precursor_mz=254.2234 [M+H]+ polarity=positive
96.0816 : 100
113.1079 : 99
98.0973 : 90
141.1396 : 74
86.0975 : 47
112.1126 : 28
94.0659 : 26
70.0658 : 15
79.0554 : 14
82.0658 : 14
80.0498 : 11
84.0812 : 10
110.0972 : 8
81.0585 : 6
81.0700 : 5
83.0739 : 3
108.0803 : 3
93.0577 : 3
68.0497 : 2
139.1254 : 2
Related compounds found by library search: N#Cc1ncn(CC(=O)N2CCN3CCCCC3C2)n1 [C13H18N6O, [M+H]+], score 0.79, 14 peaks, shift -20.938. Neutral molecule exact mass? 253.2154. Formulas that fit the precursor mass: C14H27N3O (+2.8 ppm), C7H24FN9 (+8.9 ppm). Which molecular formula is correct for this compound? C14H27N3O. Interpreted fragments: 113.1079 C6H13N2+; 98.0973 C6H12N+; 96.0816 C6H10N+. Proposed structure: CCCCC(N)C(=O)N1CCC2CCC(C1)N2C. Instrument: Bruker timsTOF Pro 2. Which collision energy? 60 eV. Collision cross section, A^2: 162.3.
